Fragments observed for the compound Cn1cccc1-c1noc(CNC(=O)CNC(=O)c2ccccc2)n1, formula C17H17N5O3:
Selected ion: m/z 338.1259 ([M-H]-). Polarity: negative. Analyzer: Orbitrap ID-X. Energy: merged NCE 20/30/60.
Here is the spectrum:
moz=338.125; y=362 | moz=232.072; y=319 | moz=189.066; y=285 | moz=177.067; y=371 | moz=160.040; y=998 | moz=120.045; y=66 | moz=116.050; y=165 | moz=111.020; y=350 | moz=99.020; y=115 | moz=98.012; y=80 | moz=71.025; y=1000 | moz=41.998; y=653
